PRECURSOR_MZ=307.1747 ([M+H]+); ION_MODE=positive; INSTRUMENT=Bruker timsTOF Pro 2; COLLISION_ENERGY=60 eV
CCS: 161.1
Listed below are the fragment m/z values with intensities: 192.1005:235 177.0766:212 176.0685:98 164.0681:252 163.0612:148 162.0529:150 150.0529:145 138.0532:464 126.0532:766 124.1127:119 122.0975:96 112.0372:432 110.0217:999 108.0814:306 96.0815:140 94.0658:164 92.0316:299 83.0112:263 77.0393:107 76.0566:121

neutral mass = 306.1667
precursor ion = C13H22F3N4O+
fragments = 192.1005 C9H13F3N+, 164.0681 C7H9F3N+, 138.0532 C5H7F3N+, 126.0532 C4H7F3N+, 112.0372 C3H5F3N+, 110.0217 C3H3F3N+, 92.0316 C3H4F2N+, 83.0112 C2H2F3+
formula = C13H21F3N4O
rdbe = 4
groups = secondary amine; tertiary amine; piperidine; trifluoromethyl
smiles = Cc1noc(CNC(C)C2CCN(CC(F)(F)F)CC2)n1
name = [(3-methyl-1,2,4-oxadiazol-5-yl)methyl]({1-[1-(2,2,2-trifluoroethyl)piperidin-4-yl]ethyl})amine
